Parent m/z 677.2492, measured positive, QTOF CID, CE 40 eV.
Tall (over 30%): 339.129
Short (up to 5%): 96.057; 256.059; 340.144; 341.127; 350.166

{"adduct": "[2M+H]+", "formula": "C18H18N4OS", "groups": "amide; benzene ring; piperidine; thiophene", "smiles": "O=C(c1cc2ccccc2s1)N1CCC(Nc2cccnn2)CC1"}
